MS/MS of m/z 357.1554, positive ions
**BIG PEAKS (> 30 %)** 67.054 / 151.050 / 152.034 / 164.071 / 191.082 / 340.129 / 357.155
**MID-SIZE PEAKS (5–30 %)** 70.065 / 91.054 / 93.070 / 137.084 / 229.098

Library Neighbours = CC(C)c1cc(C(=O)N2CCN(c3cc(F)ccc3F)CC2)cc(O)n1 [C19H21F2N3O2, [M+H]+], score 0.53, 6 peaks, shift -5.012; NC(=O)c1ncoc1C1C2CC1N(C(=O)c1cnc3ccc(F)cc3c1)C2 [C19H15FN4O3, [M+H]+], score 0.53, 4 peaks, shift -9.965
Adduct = [M+H]+
Formula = C18H20N4O4
Neutral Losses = H3N (ammonia) to 340.129
Diagnostic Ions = 70.065 = pyrrolinium (proline/pyrrolidine immonium)
Groups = amide; pyridine; pyrrolidine
Smiles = CC(C)c1cc(C(=O)N2CC3CC2C3c2ocnc2C(N)=O)cc(=O)[nH]1
Instrument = Orbitrap ID-X
Collision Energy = NCE 20/30/60 merged
